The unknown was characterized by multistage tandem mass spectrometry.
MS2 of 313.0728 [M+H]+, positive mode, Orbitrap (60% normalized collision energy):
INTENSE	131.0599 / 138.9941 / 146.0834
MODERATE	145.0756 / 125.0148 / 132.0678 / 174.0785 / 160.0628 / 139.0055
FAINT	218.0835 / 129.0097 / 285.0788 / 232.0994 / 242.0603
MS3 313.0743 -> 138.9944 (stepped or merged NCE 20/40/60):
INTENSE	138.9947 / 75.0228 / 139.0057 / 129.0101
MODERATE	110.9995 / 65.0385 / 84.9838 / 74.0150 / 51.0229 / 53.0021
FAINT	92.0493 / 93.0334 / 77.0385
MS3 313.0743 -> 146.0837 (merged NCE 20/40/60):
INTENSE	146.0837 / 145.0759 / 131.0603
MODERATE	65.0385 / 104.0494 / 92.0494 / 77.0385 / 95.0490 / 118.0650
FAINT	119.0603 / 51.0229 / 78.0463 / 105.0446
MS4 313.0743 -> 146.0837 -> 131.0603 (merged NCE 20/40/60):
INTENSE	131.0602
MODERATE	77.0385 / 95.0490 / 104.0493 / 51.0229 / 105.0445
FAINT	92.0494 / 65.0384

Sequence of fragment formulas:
C17H14ClN2O2+ -(C10H10N2O)-> C7H4ClO+
C17H14ClN2O2+ -(C8H4ClO2)-> C9H10N2+ -(CH3)-> C8H7N2+
formula: C17H13ClN2O2
smiles: Cc1nc2ccccc2n(CC(=O)c2ccc(Cl)cc2)c1=O
